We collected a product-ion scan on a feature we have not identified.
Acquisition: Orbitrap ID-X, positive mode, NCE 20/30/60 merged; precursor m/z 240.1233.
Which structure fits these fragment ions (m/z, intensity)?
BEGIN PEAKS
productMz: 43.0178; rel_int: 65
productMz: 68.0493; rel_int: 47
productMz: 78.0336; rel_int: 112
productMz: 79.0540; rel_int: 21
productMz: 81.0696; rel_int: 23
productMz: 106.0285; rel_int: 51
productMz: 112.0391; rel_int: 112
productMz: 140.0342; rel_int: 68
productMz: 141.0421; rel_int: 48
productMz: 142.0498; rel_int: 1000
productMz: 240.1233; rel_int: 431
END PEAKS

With [M+H]+ as the ion type, we get M = 240.1233 - 1.0073 = 239.1160.
Mass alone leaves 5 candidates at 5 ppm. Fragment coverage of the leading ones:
C12H17NO4 +1.1 ppm, 100%
C10H19F2NOS +2.0 ppm, 81%
C13H13N5 -4.5 ppm, 13%
With C12H17NO4, the peak at m/z 112.0391 becomes C5H6NO2+; with C10H19F2NOS it stays unassigned.
On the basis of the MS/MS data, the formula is C12H17NO4 (+1.1 ppm; 5 rings and double bonds).
Major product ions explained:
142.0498 C6H8NO3+, loss of C6H10O
141.0421 C6H7NO3+, loss of C6H11O
140.0342 C6H6NO3+, loss of C6H12O
112.0391 C5H6NO2+, loss of C7H12O2
106.0285 C6H4NO+, loss of C6H14O3
78.0336 C5H4N+, loss of C7H14O4
43.0178 C2H3O+, loss of C10H15NO3
The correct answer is Dihydroisoflavipucine, C12H17NO4, SMILES C(C(C)C)C(O)C1Oc2cc(C)[nH]c(=O)c2O1.
Which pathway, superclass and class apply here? Alkaloids / Nicotinic acid alkaloids / Pyridine alkaloids
